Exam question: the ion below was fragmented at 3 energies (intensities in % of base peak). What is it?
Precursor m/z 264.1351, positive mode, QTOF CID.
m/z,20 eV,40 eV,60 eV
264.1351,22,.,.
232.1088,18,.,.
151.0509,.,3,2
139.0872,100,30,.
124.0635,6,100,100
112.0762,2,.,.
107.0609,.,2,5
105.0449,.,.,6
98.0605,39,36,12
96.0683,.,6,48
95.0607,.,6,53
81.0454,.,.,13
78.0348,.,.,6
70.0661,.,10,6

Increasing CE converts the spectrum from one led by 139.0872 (C7H11N2O+) to one led by 124.0635 (C6H8N2O+).
Which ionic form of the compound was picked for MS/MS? [M+H]+
Annotated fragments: 232.1088 C12H14N3O2+; 139.0872 C7H11N2O+; 124.0635 C6H8N2O+; 98.0605 C5H8NO+; 96.0683 C5H8N2+; 95.0607 C5H7N2+; 81.0454 C4H5N2+
Write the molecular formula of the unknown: C13H17N3O3
Tentative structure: COc1ncc(C)cc1NC(=O)C1CCCC(=O)N1
Best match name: (2R)-N-(2-methoxy-5-methylpyridin-3-yl)-6-oxopiperidine-2-carboxamide
